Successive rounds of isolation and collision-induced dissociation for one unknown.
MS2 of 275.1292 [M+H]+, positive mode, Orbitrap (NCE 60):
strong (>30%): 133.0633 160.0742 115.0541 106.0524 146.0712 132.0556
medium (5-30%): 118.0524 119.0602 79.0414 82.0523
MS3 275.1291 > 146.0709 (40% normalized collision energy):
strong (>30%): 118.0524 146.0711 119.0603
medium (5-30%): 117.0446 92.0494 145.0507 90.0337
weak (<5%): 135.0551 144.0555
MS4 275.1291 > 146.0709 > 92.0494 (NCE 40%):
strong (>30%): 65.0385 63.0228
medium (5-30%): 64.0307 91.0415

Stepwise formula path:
C17H15N4+ -(C9H7N)-> C8H8N3+ -(C2H2N2)-> C6H6N+
Neutral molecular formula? C17H14N4
Proposed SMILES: C(#Cc1ccccc1)CNc1ccc(-n2cncn2)cc1
